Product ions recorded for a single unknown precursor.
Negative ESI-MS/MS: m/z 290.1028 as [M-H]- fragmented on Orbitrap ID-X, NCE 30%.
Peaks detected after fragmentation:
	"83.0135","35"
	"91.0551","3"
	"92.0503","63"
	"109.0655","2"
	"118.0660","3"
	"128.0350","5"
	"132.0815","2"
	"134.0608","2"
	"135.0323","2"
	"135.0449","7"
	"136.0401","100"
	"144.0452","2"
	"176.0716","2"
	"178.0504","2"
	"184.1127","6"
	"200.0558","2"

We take [M-H]-, so the intact neutral weighs 290.1028 + 1.0073 = 291.1101 Da.
Entry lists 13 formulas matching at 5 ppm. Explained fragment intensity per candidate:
C9H18N5O4P +1.5 ppm, 98%
C15H17NO5 -2.0 ppm, 100%
C8H14FN7O4 +3.3 ppm, 99%
Result: C15H17NO5 (-2.0 ppm, RDBE 8). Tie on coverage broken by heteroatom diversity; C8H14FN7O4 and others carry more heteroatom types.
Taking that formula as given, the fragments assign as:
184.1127 C13H14N-, loss of C2H2O5
136.0401 C7H6NO2-, loss of C8H10O3
135.0449 C8H7O2-, loss of C7H9NO3
128.0350 C5H6NO3-, loss of C10H10O2
118.0660 C8H8N-, loss of C7H8O5
92.0503 C6H6N-, loss of C9H10O5
83.0135 C4H3O2-, loss of C11H13NO3
Here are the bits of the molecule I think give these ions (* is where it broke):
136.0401 *Nc1ccc(C(=O)O)cc1
135.0449 *C(C=CC)C1OC(=O)CC1*
128.0350 *NC1CC(=O)OC1C(*)O
92.0503 *Nc1ccc(*)cc1
In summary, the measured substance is CC=CC(O)C1OC(=O)CC1Nc1ccc(C(=O)O)cc1, of composition C15H17NO5.
Assigned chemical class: Benzoic acids and derivatives
